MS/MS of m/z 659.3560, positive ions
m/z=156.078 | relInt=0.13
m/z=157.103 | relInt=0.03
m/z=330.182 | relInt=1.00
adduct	[2M+H]+
neutral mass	329.1739
formula	C18H23N3O3
fragments	330.182 C18H24N3O3+, 157.103 C12H13+, 156.078 C6H10N3O2+
groups	alcohol; urea; benzene ring
smiles	Cc1noc(C)c1NC(=O)NC(c1ccccc1)C1(CO)CCC1
name	3-(3,5-dimethyl-1,2-oxazol-4-yl)-1-{[1-(hydroxymethyl)cyclobutyl](phenyl)methyl}urea
instrument	Bruker timsTOF Pro 2
collision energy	20 eV
ccs	253.4
